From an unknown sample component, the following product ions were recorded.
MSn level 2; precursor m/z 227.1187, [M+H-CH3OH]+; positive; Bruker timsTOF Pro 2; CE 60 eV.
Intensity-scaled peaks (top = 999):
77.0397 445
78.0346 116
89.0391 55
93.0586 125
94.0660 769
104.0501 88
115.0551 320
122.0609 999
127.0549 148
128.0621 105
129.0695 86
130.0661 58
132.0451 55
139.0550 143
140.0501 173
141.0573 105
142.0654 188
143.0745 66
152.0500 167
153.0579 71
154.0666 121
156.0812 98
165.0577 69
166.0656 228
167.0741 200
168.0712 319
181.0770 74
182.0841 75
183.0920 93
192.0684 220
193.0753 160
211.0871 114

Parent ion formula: C14H15N2O+. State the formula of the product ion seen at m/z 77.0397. C6H5+. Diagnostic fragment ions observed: 77.0397 = phenyl. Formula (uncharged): C15H18N2O2. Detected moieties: amide, methoxy, benzene ring. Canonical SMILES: N(C(=O)c1ccc(C)n1C)c1cccc(COC)c1.
